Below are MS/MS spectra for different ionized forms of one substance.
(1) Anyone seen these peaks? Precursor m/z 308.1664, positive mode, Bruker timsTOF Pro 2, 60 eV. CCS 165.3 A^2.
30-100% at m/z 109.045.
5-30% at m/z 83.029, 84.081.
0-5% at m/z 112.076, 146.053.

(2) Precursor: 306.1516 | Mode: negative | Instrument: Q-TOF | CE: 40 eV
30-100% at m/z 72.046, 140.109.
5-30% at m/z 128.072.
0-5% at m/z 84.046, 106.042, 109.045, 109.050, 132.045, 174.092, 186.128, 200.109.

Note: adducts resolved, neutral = 307.1591 from 308.1664 as [M+H]+, 307.1589 from 306.1516 as [M-H]-.
formula: C17H22FNO3
fragments: from the [M+H]+ precursor, 109.045 C7H6F+, 84.081 C5H10N+
smiles: CC(CCc1ccccc1F)C(=O)N1CCCC(C(=O)O)C1
